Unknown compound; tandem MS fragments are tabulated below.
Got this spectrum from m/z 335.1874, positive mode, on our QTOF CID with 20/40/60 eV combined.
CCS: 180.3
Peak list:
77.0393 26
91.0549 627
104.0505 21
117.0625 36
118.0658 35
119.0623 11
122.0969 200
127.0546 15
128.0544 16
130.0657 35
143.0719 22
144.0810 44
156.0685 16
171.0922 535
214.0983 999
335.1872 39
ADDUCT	[M+H]+
NEUTRAL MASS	334.1794
PRECURSOR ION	C20H23N4O+
FORMULA	C20H22N4O
GROUPS	urea, benzene ring, pyrazole
SMILES	CN(Cc1ccccc1)C(=O)NCCc1ccn(-c2ccccc2)n1
